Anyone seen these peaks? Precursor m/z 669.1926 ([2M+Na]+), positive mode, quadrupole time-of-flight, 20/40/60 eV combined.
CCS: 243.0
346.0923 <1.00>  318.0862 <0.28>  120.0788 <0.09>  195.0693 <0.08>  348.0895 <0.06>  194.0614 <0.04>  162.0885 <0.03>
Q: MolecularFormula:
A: C11H16F3N5OS
Q: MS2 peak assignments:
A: 162.0885 C8H13NNaO+, 120.0788 C6H11NNa+
Q: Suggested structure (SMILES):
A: C(n1nnnc1SCC(=O)N1CCC(C)CC1)C(F)(F)F
Q: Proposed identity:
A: 1-(4-methylpiperidin-1-yl)-2-{[1-(2,2,2-trifluoroethyl)-1H-1,2,3,4-tetrazol-5-yl]sulfanyl}ethan-1-one
